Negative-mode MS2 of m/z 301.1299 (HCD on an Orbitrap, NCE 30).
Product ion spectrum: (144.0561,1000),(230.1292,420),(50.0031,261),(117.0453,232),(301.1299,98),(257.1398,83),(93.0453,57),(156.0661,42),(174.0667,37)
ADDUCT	[M-H]-
FORMULA	C15H18N4O3
SMILES	O=C(O)C(NC(=O)c1cnn(-c2cccnc2)c1)C(C)CC
